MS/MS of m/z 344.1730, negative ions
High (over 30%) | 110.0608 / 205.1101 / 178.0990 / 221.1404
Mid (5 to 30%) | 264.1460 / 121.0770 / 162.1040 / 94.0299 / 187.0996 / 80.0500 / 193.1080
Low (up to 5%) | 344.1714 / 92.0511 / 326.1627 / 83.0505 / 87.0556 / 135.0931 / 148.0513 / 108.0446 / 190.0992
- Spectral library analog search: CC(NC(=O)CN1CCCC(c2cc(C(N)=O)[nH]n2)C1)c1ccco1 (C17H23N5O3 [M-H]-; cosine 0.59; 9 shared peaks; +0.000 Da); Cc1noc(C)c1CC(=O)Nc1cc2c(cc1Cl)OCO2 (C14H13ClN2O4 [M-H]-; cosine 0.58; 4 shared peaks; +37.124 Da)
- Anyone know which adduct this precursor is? [M-H]-
- Formula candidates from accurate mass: C17H23N5O3 (+0.5 ppm), C14H27ClF3N3O (+2.3 ppm), C12H23F4N5O2 (+4.3 ppm), C16H28ClN3O3 (-4.8 ppm), C17H28FNO3S (+8.4 ppm); 37 CHNOPSFCl formulas within 10 ppm
- Determine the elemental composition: C17H23N5O3
- Fragmentation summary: 264.1460 C12H18N5O2-; 221.1404 C11H17N4O-; 205.1101 C10H13N4O-; 178.0990 C9H12N3O-; 110.0608 C6H8NO-
- Best-matching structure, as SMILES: CN(Cc1ccco1)C(=O)CN1CCCC(c2cc(C(N)=O)[nH]n2)C1
- Instrument: Bruker timsTOF Pro 2
- Energy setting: 40 eV
- CCS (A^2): 181.6
